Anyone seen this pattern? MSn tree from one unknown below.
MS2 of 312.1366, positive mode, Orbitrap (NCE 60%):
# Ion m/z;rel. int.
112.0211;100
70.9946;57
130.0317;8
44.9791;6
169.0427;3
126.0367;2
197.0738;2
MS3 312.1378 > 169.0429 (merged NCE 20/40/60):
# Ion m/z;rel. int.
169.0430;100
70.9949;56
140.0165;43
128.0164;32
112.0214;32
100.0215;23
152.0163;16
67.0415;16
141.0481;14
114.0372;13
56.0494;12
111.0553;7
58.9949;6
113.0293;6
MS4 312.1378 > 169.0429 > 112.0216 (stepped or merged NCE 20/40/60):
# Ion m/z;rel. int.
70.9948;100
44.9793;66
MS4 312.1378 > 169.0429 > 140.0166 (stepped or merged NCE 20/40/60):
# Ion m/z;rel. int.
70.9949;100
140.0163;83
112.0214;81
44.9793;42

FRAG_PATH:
C14H22N3O3S+ -(C7H13NO2)-> C7H9N2OS+ -(C2H3NO)-> C5H6NS+
C14H22N3O3S+ -(C7H13NO2)-> C7H9N2OS+ -(CH3N)-> C6H6NOS+
Adduct: [M+H]+
Formula: C14H21N3O3S
Smiles: Cc1nc(CN2CCOC(C(=O)N3CCOCC3)C2)cs1
